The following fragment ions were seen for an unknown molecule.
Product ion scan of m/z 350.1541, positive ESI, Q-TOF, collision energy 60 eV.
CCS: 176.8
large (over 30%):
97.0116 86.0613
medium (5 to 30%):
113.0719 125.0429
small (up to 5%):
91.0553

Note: [M+H]+ assumed; M = 350.1541 - 1.0073 = 349.1468 Da.
Accurate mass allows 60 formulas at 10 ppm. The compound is C17H23N3O3S (+2.3 ppm, 8 rings plus double bonds).
Observed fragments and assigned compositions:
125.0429 C7H9S+, loss of C10H15N3O3
113.0719 C5H9N2O+, loss of C12H15NO2S
97.0116 C5H5S+, loss of C12H19N3O3
86.0613 C4H8NO+, loss of C13H16N2O2S
Cleaved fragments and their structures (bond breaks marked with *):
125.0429 *C(C)Cc1cccs1
113.0719 *c1nnc(C(C)C)o1
97.0116 *Cc1cccs1
86.0613 *C1COCCN1*
Conclusion: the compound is CC(Cc1cccs1)C(=O)N1CCOCC1c1nnc(C(C)C)o1, formula C17H23N3O3S.
